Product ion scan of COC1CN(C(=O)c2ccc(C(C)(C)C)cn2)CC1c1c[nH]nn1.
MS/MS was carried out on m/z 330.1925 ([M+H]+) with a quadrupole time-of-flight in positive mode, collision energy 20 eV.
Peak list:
108.0686 (0.05) C6H8N2+
134.0968 (0.16) C9H12N+
162.0917 (0.19) C10H12NO+
191.1183 (0.13) C11H15N2O+
217.1341 (0.02) C13H17N2O+
235.1445 (0.03) C13H19N2O2+
244.1453 (0.03)
252.1501 (0.14)
270.1598 (0.13)
284.1761 (0.03)
285.1607 (0.12)
302.1866 (0.09)
330.1929 (1.00) C17H24N5O2+
